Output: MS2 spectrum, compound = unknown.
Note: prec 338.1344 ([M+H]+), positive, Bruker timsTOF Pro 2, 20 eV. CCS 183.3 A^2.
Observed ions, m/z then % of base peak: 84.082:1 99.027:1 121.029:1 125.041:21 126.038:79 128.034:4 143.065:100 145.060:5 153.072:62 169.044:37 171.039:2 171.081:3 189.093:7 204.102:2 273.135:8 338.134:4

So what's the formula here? C16H20FN3O2S. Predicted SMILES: CCOc1ccc(CNC(=O)NCc2ncc(CC)s2)cc1F.
